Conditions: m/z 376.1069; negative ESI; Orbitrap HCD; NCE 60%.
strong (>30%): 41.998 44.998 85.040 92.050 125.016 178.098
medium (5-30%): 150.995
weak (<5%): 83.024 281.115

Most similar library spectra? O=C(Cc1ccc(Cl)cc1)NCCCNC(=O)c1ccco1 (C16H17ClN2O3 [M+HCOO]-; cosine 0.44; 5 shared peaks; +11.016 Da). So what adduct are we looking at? [M+HCOO]-. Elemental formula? C17H18ClN3O2. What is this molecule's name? N-(2-{[(4-chlorophenyl)acetyl]amino}ethyl)-6-methylnicotinamide. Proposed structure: Cc1ccc(C(=O)NCCNC(=O)Cc2ccc(Cl)cc2)cn1.
